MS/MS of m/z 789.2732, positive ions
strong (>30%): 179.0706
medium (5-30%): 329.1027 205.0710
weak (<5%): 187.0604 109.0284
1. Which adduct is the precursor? [M+NH4]+
2. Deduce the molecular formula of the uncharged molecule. C37H41NO17
3. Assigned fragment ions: 329.1027 C18H17O6+, 205.0710 C8H13O6+, 179.0706 C10H11O3+, 109.0284 C6H5O2+
4. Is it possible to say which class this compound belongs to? Tannins / Hydrolyzable tannins
5. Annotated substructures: carboxylic acid, ester, amide, phenol, alcohol, methoxy, glycoside
6. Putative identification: Amidepsine H
7. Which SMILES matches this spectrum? COc1cc(C)c(C(=O)Oc2cc(C)c(C(=O)Oc3cc(C)c(C(=O)NC(C)C(=O)O)c(O)c3)c(OC3OC(CO)C(O)C(O)C3OC(C)=O)c2)c(OC)c1
8. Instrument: Orbitrap ID-X
9. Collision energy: NCE 15%
